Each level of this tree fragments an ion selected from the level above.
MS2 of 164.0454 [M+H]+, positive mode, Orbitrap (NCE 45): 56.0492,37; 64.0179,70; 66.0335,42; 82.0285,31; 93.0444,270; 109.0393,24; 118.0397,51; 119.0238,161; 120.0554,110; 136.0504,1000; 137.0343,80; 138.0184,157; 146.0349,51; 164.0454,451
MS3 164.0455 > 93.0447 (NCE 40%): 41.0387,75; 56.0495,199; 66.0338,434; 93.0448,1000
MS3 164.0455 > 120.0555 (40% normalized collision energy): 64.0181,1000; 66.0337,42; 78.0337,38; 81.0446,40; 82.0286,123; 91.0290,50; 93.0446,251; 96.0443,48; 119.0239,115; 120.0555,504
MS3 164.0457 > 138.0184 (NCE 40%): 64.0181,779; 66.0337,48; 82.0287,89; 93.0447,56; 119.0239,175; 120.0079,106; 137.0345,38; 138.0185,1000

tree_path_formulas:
C7H6N3O2+ -(CO2)-> C6H6N3+
- Formula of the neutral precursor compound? C7H5N3O2
- Inferred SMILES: c1nnc2ccc(C(=O)O)cn12
